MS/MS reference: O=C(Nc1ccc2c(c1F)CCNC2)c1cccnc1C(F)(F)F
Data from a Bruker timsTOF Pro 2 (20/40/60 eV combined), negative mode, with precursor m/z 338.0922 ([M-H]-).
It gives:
146.0229(100) 191.0634(13) 289.0595(2) 318.0868(18) 338.0923(63)
Collision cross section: 175.9
